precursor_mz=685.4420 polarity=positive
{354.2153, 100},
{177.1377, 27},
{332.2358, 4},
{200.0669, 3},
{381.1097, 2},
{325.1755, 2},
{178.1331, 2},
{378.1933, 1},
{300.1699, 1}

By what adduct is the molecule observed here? [2M+Na]+
Formula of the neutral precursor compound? C19H29N3O2
Report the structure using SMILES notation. COc1ccc(CNC(=O)N2CCCC3CN(C)CCC32)cc1C
Which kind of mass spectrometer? Bruker timsTOF Pro 2
Energy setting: 40 eV
CCS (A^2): 261.9
